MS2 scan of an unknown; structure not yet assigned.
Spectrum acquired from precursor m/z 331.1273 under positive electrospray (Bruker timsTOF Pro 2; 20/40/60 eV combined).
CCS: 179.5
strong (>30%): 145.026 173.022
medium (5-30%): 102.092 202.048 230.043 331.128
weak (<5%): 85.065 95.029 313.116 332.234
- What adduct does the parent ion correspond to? [M+H]+
- Write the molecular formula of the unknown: C15H17F3N2O3
- Which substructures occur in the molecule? amide; benzene ring; trifluoromethyl
- What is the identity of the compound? N-[(oxolan-3-yl)methyl]-2-{[4-(trifluoromethyl)phenyl]formamido}acetamide
- Translate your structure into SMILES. O=C(CNC(=O)c1ccc(C(F)(F)F)cc1)NCC1CCOC1
